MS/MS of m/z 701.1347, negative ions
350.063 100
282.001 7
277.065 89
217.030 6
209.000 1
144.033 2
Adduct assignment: [2M-H]-
What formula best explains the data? C15H17N3O3S2
Which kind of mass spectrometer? Bruker timsTOF Pro 2
Collision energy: 60 eV
Collision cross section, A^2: 251.1
